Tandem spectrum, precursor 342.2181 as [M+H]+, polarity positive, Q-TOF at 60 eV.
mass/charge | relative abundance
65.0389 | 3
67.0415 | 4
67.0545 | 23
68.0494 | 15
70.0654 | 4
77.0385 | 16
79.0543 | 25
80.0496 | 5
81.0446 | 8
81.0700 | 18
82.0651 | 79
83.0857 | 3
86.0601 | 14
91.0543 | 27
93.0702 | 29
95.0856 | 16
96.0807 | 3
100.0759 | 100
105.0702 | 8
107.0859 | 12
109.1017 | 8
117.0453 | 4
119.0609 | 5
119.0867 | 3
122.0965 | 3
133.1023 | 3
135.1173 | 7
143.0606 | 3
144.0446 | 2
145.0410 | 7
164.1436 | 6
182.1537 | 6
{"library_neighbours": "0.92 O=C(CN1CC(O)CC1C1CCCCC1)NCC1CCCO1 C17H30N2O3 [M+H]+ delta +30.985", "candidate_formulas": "C15H30F3N3S (-1.3 ppm), C20H27N3O2 (+1.5 ppm), C10H28FN9OS (-3.9 ppm), C16H33ClFNO3 (-7.3 ppm); 29 CHNOPSFCl formulas within 10 ppm", "formula": "C20H27N3O2", "diagnostic_ions": "77.0385 = phenyl", "rdbe": "9", "smiles": "N#Cc1ccccc1NC(=O)CCN1CC(O)CC1C1CCCCC1", "name": "N-(2-cyanophenyl)-3-(2-cyclohexyl-4-hydroxypyrrolidin-1-yl)propanamide"}
